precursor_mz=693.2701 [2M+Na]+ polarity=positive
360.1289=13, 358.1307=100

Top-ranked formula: C17H22ClN3O2. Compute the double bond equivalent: 8. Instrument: Bruker timsTOF Pro 2. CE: 20/40/60 eV combined. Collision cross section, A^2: 256.4.
